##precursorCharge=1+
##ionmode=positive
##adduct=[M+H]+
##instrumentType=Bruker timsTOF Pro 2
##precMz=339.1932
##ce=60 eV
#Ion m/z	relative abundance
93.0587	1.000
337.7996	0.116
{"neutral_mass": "338.1855", "formula": "C18H22N6O", "fragments": "93.0587 C6H7N+", "groups": "lactam, nitrile, pyridine, pyrazole", "smiles": "CCN1C(=O)CCC(CNc2ncccc2C#N)C1c1cnn(C)c1"}
